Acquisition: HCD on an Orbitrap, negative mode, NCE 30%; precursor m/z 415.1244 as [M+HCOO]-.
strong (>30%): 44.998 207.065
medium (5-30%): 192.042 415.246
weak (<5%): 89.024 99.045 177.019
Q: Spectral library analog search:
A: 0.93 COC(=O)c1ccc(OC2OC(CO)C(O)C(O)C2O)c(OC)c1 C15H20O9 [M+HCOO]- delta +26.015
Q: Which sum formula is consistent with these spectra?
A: C17H22O9
Q: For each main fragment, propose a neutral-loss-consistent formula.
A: 207.065 C11H11O4-, 192.042 C10H8O4-, 44.998 CHO2-
